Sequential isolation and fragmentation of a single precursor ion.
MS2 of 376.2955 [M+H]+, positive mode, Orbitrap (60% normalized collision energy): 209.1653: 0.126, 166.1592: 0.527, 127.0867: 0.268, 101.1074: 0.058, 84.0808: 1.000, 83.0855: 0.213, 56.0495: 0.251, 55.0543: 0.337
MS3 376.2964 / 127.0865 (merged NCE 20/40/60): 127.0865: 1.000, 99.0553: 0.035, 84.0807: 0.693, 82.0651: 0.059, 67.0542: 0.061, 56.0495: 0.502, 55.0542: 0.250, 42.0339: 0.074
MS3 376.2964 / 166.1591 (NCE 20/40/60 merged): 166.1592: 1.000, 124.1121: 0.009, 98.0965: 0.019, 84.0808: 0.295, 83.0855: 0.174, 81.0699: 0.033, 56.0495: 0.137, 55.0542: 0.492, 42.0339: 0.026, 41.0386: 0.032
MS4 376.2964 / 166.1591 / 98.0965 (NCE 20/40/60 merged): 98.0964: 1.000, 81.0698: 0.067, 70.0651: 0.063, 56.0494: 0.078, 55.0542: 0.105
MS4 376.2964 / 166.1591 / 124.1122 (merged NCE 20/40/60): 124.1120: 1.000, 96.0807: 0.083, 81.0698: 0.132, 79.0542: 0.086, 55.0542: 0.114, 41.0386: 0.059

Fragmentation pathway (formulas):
C22H38N3O2+, minus C16H27NO gives C6H11N2O+
C22H38N3O2+, minus C11H18N2O2 gives C11H20N+, minus C5H8 gives C6H12N+
C22H38N3O2+, minus C11H18N2O2 gives C11H20N+, minus C3H6 gives C8H14N+
Identify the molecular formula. C22H37N3O2. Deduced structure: O=C(NC1CCN(C2CCCCC2)CC1)NC1C2CCOC2C12CCCC2.
